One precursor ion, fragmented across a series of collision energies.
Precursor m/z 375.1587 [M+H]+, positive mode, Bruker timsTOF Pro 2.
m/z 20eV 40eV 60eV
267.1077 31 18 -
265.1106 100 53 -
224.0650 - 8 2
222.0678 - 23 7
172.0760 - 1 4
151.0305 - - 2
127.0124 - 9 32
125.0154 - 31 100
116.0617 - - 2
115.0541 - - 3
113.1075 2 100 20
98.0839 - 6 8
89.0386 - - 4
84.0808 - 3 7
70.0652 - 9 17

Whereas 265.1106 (C14H18ClN2O+) is the most intense fragment under gentle conditions, 125.0154 (C7H6Cl+) prevails under harsh ones.
Fragments: 265.1106 C14H18ClN2O+, 222.0678 C12H13ClNO+, 125.0154 C7H6Cl+, 113.1075 C6H13N2+, 70.0652 C4H8N+
Formula: C19H23ClN4O2
Smiles: CC(c1nc(C2CC2)no1)N1CCN(C(=O)Cc2ccccc2Cl)CC1
Name: 2-(2-chlorophenyl)-1-{4-[1-(3-cyclopropyl-1,2,4-oxadiazol-5-yl)ethyl]piperazin-1-yl}ethan-1-one
